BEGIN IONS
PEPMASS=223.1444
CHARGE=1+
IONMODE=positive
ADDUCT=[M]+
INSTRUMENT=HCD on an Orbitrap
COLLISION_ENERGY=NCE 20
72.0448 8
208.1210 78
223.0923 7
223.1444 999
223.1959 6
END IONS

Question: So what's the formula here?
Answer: C12H19N2O2+
Question: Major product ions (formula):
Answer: 208.1210 C11H16N2O2+
Question: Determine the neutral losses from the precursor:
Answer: CH3 (a methyl radical) to 208.1210
Question: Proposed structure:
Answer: CN(C)C(=O)Oc1cccc([N+](C)(C)C)c1
Question: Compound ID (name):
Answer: Neostigmine
